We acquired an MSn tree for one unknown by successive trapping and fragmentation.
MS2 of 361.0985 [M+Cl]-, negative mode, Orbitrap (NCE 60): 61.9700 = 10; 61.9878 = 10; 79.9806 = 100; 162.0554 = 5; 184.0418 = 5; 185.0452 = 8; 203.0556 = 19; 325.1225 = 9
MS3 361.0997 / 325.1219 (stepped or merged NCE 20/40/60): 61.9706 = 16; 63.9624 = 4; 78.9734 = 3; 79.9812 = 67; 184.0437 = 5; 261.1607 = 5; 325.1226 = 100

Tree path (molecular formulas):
C15H22ClN2O4S-, minus ClH gives C15H21N2O4S-
Identify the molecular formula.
C15H22N2O4S
Deduced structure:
Cc1cc(C(=O)NC2CCCOCC2)cc(S(N)(=O)=O)c1C
